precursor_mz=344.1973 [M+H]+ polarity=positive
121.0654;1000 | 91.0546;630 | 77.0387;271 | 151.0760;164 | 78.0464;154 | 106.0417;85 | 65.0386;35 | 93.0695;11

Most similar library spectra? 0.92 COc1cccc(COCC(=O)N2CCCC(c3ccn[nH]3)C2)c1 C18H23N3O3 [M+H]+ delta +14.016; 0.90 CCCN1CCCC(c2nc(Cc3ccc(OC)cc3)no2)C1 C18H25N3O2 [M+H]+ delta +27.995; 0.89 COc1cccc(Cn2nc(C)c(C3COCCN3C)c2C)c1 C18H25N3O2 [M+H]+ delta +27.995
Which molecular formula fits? C19H25N3O3
Major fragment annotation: 151.0760 C9H11O2+; 121.0654 C8H9O+; 91.0546 C7H7+; 78.0464 C6H6+; 77.0387 C6H5+
Total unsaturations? 9
Q: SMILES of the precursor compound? C1CN(c2ncccc2NCc2ccc(OC)cc2OC)CCC1O
Q: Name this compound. 1-(3-{[(2,4-dimethoxyphenyl)methyl]amino}pyridin-2-yl)piperidin-4-ol
Instrument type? Bruker timsTOF Pro 2
Collision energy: 60 eV
Collision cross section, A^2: 185.0
